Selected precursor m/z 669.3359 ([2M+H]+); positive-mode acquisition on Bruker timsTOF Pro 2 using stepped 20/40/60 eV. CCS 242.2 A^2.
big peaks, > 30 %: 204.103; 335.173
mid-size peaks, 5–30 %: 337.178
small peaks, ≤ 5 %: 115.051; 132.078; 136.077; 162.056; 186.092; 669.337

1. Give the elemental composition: C16H22N4O4
2. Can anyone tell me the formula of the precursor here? C32H45N8O8+
3. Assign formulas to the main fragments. 204.103 C12H14NO2+, 136.077 C8H10NO+, 132.078 C4H10N3O2+
4. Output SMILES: CCC1Oc2cc(C(C)NC(=O)CNC(=O)CN)ccc2NC1=O
